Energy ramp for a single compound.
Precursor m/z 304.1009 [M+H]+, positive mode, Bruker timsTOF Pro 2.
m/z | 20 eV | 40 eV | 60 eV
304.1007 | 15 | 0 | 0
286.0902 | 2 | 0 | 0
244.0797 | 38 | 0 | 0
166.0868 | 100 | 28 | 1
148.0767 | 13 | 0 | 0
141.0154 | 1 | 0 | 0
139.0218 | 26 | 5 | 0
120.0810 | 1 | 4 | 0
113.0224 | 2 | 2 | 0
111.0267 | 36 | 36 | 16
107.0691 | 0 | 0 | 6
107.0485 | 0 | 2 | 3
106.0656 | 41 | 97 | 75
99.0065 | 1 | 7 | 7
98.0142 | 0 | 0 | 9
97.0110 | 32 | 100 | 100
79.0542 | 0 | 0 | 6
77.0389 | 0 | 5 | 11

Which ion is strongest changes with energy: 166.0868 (C9H12NO2+) at the low end, 97.0110 (C5H5S+) at the high end.
Formula: C16H17NO3S
Name: 3-{4-[3-(thiophen-3-yl)propanamido]phenyl}propanoic acid
Smiles: O=C(O)CCc1ccc(NC(=O)CCc2ccsc2)cc1
